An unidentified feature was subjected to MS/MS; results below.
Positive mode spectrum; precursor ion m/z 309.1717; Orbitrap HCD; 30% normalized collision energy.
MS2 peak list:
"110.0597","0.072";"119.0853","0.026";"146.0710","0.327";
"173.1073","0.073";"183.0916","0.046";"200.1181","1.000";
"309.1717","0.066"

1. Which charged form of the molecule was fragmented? [M+H]+
2. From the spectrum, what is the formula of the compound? C18H20N4O
3. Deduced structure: Cc1cc(OCC2CCCN(c3cccnc3C#N)C2)ccn1
